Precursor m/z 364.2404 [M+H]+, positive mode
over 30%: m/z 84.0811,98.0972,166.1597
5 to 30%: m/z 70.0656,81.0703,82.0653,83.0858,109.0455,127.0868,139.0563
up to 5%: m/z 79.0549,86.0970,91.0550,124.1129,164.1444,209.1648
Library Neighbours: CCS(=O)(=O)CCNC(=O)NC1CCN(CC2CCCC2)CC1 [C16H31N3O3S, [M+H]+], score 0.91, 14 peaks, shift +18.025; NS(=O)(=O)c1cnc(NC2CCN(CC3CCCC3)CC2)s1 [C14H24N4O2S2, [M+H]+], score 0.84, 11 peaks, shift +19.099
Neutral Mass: 363.2322
Candidate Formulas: C20H30FN3O2 (+2.5 ppm), C10H28F3N9O2 (+3.6 ppm), C17H31F6N (-8.1 ppm); 23 CHNOPSFCl formulas within 10 ppm
Formula: C20H30FN3O2
Fragments: 166.1597 C11H20N+, 139.0563 C8H8FO+, 109.0455 C7H6F+, 98.0972 C6H12N+, 84.0811 C5H10N+, 83.0858 C6H11+, 81.0703 C6H9+, 70.0656 C4H8N+
Diagnostic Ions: 109.0455 = fluorobenzyl; 84.0811 = tetrahydropyridinium (piperidine type)
Smiles: COc1cc(F)cc(CNC(=O)NC2CCN(CC3CCCC3)CC2)c1
Name: 1-[1-(cyclopentylmethyl)piperidin-4-yl]-3-[(3-fluoro-5-methoxyphenyl)methyl]urea
Instrument: Bruker timsTOF Pro 2
Collision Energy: 60 eV
Ccs: 190.6
